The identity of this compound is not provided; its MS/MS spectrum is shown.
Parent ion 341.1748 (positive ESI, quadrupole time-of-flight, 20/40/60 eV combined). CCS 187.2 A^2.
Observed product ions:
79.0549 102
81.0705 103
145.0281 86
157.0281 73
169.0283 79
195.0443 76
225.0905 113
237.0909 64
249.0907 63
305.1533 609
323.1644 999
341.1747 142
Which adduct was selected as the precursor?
[M+H]+
Which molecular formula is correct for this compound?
C16H25ClN4O2
Structure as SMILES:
CC(O)(CNc1ncc(Cl)c(NCC(C)(O)C2CC2)n1)C1CC1
